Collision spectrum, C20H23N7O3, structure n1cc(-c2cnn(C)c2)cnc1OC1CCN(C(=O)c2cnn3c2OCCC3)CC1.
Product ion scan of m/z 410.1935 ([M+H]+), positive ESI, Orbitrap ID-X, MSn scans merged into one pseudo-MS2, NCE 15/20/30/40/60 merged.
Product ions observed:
BIG PEAKS, 30-100% | 55.0290 123.0187 151.0500 234.1236
SMALL PEAKS, 0-5% | 56.0494 110.0599 410.1935
